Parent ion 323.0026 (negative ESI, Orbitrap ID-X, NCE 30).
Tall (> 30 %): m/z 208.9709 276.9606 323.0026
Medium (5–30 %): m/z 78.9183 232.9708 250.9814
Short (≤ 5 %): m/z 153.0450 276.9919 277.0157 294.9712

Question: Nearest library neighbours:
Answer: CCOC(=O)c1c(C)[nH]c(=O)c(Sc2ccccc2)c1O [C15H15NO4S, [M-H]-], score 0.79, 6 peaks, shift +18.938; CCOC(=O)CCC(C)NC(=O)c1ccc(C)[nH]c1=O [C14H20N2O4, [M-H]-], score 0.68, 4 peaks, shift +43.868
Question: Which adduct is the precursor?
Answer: [M-H]-
Question: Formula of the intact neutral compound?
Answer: C13H13BrN2O3
Question: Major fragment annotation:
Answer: 294.9712 C11H8BrN2O3-; 276.9606 C11H6BrN2O2-; 250.9814 C10H8BrN2O-; 232.9708 C10H6BrN2-; 208.9709 C8H6BrN2-; 78.9183 Br-
Question: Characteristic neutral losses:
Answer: C2H4 (ethylene) to 294.9712, C2H6O (ethanol) to 276.9606
Question: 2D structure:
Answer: CCOC(=O)c1[nH]c2ccc(Br)cc2c1NC(C)=O
